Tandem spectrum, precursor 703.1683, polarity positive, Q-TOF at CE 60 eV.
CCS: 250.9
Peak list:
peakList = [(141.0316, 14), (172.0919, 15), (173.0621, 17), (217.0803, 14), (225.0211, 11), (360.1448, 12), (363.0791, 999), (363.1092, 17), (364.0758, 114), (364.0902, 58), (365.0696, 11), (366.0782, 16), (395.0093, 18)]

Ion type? [2M+Na]+. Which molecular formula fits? C15H17FN2O4S. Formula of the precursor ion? C30H34F2N4NaO8S2+. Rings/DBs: 8. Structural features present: amide, sulfone, tertiary amine, benzene ring, furan, aryl fluoride. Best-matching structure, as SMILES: O=C(NCCN1CCS(=O)(=O)CC1)c1cc2cc(F)ccc2o1.
